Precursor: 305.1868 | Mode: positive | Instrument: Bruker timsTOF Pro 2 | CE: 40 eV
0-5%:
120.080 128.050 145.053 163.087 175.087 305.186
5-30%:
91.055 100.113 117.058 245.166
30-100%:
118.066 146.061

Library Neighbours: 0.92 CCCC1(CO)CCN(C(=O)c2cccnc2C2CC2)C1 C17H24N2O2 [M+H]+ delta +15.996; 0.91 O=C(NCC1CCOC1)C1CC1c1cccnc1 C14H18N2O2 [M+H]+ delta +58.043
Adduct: [M+H]+
Neutral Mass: 304.1787
Candidate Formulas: C17H24N2O3 (+2.7 ppm), C16H29ClO3 (-3.3 ppm), C15H26F2N2S (+3.4 ppm), C10H21FN8O2 (+7.8 ppm), C17H27ClF2 (+8.5 ppm); 16 CHNOPSFCl formulas within 10 ppm
Formula: C17H24N2O3
Name: methyl 3-ethyl-2-{[2-(pyridin-3-yl)cyclopropyl]formamido}pentanoate
Smiles: CCC(CC)C(NC(=O)C1CC1c1cccnc1)C(=O)OC
